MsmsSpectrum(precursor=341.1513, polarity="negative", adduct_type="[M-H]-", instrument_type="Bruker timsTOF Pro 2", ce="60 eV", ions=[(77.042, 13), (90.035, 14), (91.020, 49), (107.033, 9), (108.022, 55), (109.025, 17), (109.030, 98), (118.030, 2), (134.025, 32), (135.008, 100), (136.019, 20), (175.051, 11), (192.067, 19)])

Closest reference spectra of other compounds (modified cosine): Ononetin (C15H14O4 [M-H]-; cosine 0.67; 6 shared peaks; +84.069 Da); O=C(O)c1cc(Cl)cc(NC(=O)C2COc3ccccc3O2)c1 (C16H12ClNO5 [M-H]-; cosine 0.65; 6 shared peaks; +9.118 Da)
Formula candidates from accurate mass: C13H28Cl2N4O2 (-1.0 ppm), C19H22N2O4 (+1.8 ppm), C9H23FN8O3S (-3.5 ppm), C17H21F3N2O2 (+9.0 ppm), C24H22O2 (-9.9 ppm); 55 CHNOPSFCl formulas within 10 ppm
Determine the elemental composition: C19H22N2O4
Annotated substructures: amide, phenol, alcohol, tertiary amine, benzene ring, pyrrolidine
What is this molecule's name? N-{[(2R,4R)-1-benzyl-4-hydroxypyrrolidin-2-yl]methyl}-2,4-dihydroxybenzamide
Best-matching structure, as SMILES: c1(O)ccc(C(=O)NCC2CC(O)CN2Cc2ccccc2)c(O)c1
